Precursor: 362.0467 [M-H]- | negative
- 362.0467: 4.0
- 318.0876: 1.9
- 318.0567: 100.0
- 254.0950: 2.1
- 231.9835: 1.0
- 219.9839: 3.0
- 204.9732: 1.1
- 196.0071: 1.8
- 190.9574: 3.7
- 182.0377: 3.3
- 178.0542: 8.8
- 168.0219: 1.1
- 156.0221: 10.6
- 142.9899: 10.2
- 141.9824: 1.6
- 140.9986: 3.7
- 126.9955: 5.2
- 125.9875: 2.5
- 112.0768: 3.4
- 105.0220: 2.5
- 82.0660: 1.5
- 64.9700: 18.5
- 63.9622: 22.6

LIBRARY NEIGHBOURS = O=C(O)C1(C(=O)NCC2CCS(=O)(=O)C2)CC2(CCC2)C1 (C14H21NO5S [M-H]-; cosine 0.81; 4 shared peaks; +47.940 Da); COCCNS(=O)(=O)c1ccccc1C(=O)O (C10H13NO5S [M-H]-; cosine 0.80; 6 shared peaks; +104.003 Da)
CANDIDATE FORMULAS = C12H14FN3O7S (+0.9 ppm), C14H18ClNO6S (-1.0 ppm), C9H19Cl2N5O4S (+1.4 ppm); 62 CHNOPSFCl formulas within 5 ppm
FORMULA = C14H18ClNO6S
GROUPS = carboxylic acid, methoxy, sulfonamide, benzene ring, aryl chloride
SMILES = COc1cc(S(=O)(=O)NC(C)C2CCOC2)c(Cl)cc1C(=O)O
INSTRUMENT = Orbitrap ID-X, MSn scans merged into one pseudo-MS2
COLLISION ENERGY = stepped or merged NCE 15/20/40/60
